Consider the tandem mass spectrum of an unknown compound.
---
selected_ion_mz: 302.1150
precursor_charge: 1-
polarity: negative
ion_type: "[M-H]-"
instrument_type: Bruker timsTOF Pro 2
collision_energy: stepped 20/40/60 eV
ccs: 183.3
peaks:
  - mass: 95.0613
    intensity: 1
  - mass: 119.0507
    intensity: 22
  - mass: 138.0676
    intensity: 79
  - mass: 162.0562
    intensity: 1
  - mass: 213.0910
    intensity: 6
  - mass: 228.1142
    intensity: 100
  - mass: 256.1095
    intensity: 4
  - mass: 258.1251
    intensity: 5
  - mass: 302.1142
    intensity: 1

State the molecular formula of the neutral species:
C15H17N3O4
Groups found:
carboxylic acid; amide; methoxy; benzene ring; pyrazole
Connectivity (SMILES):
COc1ccc(CNC(=O)c2cc(C)nn2C)cc1C(=O)O
